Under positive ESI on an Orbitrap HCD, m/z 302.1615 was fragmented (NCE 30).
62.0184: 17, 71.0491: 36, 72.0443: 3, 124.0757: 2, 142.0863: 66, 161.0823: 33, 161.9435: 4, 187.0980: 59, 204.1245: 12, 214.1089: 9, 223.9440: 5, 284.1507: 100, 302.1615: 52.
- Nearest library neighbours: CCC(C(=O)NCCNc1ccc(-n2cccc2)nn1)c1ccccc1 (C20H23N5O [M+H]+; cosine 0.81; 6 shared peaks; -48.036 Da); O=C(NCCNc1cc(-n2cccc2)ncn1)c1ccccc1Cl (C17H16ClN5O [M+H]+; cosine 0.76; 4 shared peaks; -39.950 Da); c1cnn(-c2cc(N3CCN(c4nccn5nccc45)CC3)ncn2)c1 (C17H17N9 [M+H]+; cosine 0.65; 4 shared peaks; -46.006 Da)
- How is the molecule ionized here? [M+H]+
- From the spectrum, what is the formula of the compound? C15H19N5O2
- Product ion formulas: 284.1507 C15H18N5O+, 214.1089 C11H12N5+, 204.1245 C10H14N5+, 187.0980 C10H11N4+, 161.0823 C8H9N4+, 142.0863 C7H12NO2+, 72.0443 C3H6NO+, 71.0491 C4H7O+
- SMILES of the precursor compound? O=C(NCCNc1cc(-n2cccc2)ncn1)C1CCCO1
